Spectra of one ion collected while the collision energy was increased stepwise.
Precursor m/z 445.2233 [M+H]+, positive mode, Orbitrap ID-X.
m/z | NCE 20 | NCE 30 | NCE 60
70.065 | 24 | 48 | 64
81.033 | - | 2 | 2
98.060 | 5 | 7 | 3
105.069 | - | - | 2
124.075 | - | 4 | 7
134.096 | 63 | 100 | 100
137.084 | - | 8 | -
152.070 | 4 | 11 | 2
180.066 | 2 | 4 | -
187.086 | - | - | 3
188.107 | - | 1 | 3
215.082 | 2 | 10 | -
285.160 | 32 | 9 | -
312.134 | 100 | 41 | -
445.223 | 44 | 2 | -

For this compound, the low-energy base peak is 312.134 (C17H18N3O3+) and the high-energy base peak is 134.096 (C9H12N+).
1. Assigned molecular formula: C26H28N4O3
2. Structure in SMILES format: Cc1ccc(-c2noc(C3CCCN3C(=O)C3CC(=O)N(c4ccc(C)c(C)c4)C3)n2)cc1
3. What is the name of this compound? 1-(3,4-DIMETHYLPHENYL)-4-{2-[3-(4-METHYLPHENYL)-1,2,4-OXADIAZOL-5-YL]PYRROLIDINE-1-CARBONYL}PYRROLIDIN-2-ONE
